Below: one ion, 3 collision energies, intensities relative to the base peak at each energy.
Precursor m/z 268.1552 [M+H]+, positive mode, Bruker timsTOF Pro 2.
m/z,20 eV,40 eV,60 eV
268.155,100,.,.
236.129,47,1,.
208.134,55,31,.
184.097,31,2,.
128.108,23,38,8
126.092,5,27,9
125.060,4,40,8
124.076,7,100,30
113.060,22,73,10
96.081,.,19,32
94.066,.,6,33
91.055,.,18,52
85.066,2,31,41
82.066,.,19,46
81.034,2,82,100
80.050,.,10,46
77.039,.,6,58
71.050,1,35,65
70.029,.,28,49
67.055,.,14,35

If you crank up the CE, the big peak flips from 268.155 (C14H22NO4+) to 81.034 (C5H5O+).
FRAGMENTS: 236.129 C13H18NO3+; 208.134 C12H18NO2+; 184.097 C9H14NO3+; 128.108 C7H14NO+; 126.092 C7H12NO+; 125.060 C7H9O2+; 124.076 C7H10NO+; 113.060 C6H9O2+
FORMULA: C14H21NO4
SMILES: C1CC12COCCN(C(=O)C1CCC1C(=O)OC)C2
